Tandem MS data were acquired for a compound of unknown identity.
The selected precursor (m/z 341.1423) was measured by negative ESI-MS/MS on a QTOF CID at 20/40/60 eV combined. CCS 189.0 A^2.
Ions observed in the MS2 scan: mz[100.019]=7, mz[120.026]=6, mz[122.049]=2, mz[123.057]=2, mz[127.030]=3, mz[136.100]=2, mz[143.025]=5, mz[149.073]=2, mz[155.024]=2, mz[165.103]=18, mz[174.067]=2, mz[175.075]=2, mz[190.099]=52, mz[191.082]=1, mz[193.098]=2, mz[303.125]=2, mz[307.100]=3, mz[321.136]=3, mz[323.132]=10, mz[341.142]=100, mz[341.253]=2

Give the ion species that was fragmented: [M-H]-. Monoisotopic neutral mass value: 342.1492. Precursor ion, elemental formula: C18H18FN4O2-. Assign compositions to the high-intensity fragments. 323.132 C18H16FN4O-, 190.099 C10H12N3O-, 165.103 C9H13N2O-, 120.026 C7H3FN-, 100.019 C7H2N-. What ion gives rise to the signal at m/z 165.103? C9H13N2O-. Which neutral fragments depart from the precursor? H2O (water) to 323.132. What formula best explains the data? C18H19FN4O2. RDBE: 11. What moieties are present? amide, nitrile, benzene ring, pyrimidine, aryl fluoride. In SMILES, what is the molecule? Cc1nc(C(C)(C)C)[nH]c(=O)c1C(=O)NCc1ccc(C#N)cc1F.
